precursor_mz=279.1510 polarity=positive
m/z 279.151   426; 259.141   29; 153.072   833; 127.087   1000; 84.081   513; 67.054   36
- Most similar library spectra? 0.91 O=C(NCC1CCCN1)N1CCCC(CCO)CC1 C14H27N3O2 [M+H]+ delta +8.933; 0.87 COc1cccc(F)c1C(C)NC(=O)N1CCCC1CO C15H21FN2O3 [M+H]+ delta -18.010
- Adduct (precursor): [M+H-CH3OH]+
- Which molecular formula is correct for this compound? C16H23FN2O3
- Exercise: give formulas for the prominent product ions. 153.072 C9H10FO+; 127.087 C6H11N2O+; 84.081 C5H10N+; 67.054 C5H7+
- Total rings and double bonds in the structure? 6
- Please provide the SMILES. c1(OC)cc(C(C)NC(=O)NCC2(OC)CCC2)ccc1F
- Instrument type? Bruker timsTOF Pro 2
- Which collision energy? 20 eV
- Collision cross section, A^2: 165.3
